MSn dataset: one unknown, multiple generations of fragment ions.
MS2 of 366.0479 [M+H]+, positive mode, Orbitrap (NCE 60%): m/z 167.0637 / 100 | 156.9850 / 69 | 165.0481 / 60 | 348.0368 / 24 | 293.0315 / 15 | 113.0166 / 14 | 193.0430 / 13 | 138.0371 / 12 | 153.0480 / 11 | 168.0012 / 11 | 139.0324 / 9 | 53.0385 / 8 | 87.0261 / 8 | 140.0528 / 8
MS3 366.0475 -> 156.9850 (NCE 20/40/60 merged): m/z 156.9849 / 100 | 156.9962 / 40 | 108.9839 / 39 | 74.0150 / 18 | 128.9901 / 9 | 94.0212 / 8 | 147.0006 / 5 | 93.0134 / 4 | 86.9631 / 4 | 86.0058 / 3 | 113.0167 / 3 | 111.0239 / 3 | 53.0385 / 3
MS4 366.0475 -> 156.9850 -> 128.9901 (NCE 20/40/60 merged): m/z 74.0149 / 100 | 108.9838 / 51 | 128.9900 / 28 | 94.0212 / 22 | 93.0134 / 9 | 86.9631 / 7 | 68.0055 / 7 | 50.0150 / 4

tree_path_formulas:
C16H14ClFN3O2S+ -(C9H11N3OS)-> C7H3ClFO+ -(CO)-> C6H3ClF+
formula: C16H13ClFN3O2S
smiles: Cc1nc2sc(C)c(C)n2c(=O)c1NC(=O)c1c(F)cccc1Cl
